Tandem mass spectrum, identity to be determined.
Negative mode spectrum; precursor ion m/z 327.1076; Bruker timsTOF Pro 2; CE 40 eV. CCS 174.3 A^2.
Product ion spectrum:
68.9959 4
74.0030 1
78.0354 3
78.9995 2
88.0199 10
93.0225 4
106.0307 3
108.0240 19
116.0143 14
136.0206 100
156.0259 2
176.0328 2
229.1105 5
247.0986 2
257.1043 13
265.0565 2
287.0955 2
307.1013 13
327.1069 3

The [M-H]- assignment implies a neutral mass of 327.1076 + 1.0073 = 328.1149 Da.
Formula: C14H15F3N4O2, +0.5 ppm, RDBE 8 (one of 61 candidates at 10 ppm).
Sub-formulas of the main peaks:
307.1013 C14H13F2N4O2-, loss of hydrogen fluoride (FH)
257.1043 C13H13N4O2-, loss of CHF3
136.0206 C7H3FNO-, loss of C7H11F2N3O
116.0143 C7H2NO-, loss of C7H12F3N3O
68.9959 CF3-, loss of C13H14N4O2
Substructures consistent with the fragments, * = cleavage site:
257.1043 *COc1cccc(C(=O)Nc2ccnn2CCC)n1
68.9959 *C(F)(F)F
Assigned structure CCCn1nccc1NC(=O)c1cccc(OCC(F)(F)F)n1; molecular formula C14H15F3N4O2.
